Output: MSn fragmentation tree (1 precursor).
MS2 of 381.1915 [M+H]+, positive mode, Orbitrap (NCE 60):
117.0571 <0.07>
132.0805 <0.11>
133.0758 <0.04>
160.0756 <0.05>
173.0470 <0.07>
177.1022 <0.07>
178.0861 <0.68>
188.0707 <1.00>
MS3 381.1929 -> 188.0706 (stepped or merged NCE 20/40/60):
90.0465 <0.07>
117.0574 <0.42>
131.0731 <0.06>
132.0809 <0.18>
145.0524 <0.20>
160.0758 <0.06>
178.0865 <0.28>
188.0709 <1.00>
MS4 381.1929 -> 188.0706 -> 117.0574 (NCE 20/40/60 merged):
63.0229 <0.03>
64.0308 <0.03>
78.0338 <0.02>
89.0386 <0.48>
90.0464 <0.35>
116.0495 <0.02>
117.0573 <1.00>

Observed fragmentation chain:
C21H25N4O3+ -(C10H15N3O)-> C11H10NO2+ -(C3H3O2)-> C8H7N+
Q: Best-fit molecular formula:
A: C21H24N4O3
Q: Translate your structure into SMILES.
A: CC1(C)C(=O)Nc2cc(C(=O)NCc3cccc(N4CCOCC4)n3)ccc21
Q: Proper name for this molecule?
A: 3,3-dimethyl-N-{[6-(morpholin-4-yl)pyridin-2-yl]methyl}-2-oxo-2,3-dihydro-1H-indole-6-carboxamide
